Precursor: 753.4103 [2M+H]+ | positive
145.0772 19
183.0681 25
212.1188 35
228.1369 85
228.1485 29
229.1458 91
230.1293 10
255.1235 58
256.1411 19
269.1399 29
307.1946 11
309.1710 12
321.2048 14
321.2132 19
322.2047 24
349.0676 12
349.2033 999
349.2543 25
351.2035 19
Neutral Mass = 376.2012
Formula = C21H24N6O
Smiles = C#CCCC1(CCC(=O)Nc2cccc(-c3nnc4n3CCCCC4)c2)N=N1
Instrument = Bruker timsTOF Pro 2
Collision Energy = 60 eV
Ccs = 274.8
